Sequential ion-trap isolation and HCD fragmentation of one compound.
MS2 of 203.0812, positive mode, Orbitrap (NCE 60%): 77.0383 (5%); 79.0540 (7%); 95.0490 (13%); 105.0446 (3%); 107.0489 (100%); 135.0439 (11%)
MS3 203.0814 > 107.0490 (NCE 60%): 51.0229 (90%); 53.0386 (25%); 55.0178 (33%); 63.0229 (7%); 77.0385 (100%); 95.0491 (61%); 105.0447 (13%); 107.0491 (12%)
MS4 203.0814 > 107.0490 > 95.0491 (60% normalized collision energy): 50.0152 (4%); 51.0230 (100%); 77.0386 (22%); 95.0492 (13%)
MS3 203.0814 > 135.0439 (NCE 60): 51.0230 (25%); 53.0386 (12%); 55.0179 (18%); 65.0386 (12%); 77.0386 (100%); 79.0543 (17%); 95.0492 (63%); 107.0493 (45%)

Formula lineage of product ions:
C11H11N2O2+ -(C4H4N2O)-> C7H7O+ -(C)-> C6H7O+
C11H11N2O2+ -(C3H4N2)-> C8H7O2+
{"adduct": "[M+H]+", "formula": "C11H10N2O2", "smiles": "n1(Cc2ccc(C(=O)O)cc2)ccnc1"}
